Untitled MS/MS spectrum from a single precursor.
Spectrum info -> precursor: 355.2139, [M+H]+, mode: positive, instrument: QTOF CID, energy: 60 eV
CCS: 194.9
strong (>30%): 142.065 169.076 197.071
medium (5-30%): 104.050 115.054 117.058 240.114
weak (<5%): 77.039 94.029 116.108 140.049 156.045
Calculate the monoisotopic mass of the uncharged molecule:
354.2056
Which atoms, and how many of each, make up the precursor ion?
C20H27N4O2+
List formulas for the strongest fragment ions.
240.114 C14H14N3O+, 197.071 C12H9N2O+, 169.076 C11H9N2+
The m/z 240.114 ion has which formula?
C14H14N3O+
Loss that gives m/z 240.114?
C6H13NO
Molecular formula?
C20H26N4O2
What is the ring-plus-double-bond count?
10
Functional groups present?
amide; tertiary amine; benzene ring; morpholine; pyrimidine
Annotation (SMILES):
Cc1nc(-c2ccccc2)ncc1C(=O)NCCN1CCOC(C)(C)C1
